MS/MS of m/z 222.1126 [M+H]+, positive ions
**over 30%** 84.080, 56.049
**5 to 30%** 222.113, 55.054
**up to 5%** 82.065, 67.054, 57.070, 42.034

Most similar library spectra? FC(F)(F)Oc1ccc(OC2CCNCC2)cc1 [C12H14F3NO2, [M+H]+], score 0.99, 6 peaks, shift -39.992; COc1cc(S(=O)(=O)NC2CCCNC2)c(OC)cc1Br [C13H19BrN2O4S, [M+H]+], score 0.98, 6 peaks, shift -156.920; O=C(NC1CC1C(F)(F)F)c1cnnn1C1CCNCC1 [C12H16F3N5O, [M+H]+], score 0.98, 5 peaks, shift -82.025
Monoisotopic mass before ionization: 221.1052
Which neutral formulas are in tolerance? C12H15NO3 (+0.6 ppm), C10H17F2NS (+1.6 ppm), C7H16ClN5O (+4.5 ppm), C9H16FNO4 (-4.6 ppm)
Neutral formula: C12H15NO3
Assign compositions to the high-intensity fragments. 84.080 C5H10N+, 67.054 C5H7+, 56.049 C3H6N+, 55.054 C4H7+, 42.034 C2H4N+
Which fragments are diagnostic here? 84.080 = tetrahydropyridinium (piperidine type)
State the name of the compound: 4-(4-piperidinyloxy)benzoic acid
Deduced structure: O=C(O)c1ccc(OC2CCNCC2)cc1
Which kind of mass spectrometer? Orbitrap ID-X
Which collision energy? NCE 30%
